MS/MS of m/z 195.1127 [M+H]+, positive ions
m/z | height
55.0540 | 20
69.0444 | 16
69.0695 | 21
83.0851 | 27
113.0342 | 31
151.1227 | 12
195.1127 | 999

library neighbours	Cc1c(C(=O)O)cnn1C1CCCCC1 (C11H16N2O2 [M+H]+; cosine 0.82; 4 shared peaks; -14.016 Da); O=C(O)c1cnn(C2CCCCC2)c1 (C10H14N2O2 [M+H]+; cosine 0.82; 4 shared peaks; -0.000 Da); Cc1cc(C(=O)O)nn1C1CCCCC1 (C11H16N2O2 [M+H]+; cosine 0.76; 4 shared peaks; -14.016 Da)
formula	C10H14N2O2
smiles	O=C(O)c1cn[nH]c1C1CCCCC1
instrument	Orbitrap ID-X
collision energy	20% (normalized)
